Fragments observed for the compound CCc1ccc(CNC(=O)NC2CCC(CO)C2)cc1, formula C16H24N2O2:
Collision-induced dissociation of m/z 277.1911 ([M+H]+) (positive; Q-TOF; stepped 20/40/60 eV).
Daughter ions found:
[79.0548, 11];[81.0704, 30];[91.0547, 24];[104.0623, 8];[116.1074, 100];[117.0703, 7];[119.0860, 37];[277.1916, 9]
Collision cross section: 171.2
